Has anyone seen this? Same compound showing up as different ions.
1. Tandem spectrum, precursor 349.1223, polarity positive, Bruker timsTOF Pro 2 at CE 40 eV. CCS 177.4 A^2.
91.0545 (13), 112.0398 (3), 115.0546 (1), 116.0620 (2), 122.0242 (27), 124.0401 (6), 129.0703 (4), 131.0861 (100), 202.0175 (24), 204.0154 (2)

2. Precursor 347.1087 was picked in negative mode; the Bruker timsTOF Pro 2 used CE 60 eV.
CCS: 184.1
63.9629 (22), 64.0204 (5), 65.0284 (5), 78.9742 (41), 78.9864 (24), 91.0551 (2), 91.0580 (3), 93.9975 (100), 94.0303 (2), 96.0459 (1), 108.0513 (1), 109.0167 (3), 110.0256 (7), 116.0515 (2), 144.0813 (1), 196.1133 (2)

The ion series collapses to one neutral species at 348.1150 from 349.1223 as [M+H]+, 348.1160 from 347.1087 as [M-H]-.
formula: C17H20N2O4S
fragments: from the [M+H]+ precursor, 202.0175 C7H8NO4S+, 131.0861 C10H11+, 124.0401 C6H6NO2+, 122.0242 C6H4NO2+, 91.0545 C7H7+
smiles: CS(=O)(=O)NCc1ccc(C(=O)NC2CCCc3ccccc32)o1
